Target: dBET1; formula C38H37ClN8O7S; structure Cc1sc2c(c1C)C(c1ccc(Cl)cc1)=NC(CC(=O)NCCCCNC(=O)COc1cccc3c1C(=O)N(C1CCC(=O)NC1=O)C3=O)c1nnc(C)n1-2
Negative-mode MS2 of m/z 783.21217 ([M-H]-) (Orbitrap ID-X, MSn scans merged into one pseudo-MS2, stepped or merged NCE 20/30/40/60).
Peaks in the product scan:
41.99832/13 CNO-
118.02970/11 C7H4NO-
135.02722/9
147.00854/8 C8H3O3-
160.04020/6 C9H6NO2-
162.01939/31 C8H4NO3-
176.03494/32
188.03482/20
202.01405/10
230.04503/26
273.05051/100
783.20852/8 C38H36ClN8O7S-
